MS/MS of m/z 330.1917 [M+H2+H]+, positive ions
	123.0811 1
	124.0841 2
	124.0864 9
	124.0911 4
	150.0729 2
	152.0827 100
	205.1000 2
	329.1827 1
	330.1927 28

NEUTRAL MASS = 327.1695
CANDIDATE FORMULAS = C9H25N7O4S (-0.3 ppm), C17H21N5O2 (-2.3 ppm), C10H26N5O5P (+4.9 ppm), C14H22FN5O3 (-5.8 ppm), C20H25NOS (+9.4 ppm); 29 CHNOPSFCl formulas within 10 ppm
FORMULA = C17H21N5O2
FRAGMENTS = 152.0827 C7H10N3O+; 124.0864 C6H10N3+
SMILES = CN(C)c1cnc(C(=O)N2CCN(c3ccccc3O)CC2)cn1
NAME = 2-{4-[5-(dimethylamino)pyrazine-2-carbonyl]piperazin-1-yl}phenol
INSTRUMENT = Bruker timsTOF Pro 2
COLLISION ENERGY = 20 eV
CCS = 191.2
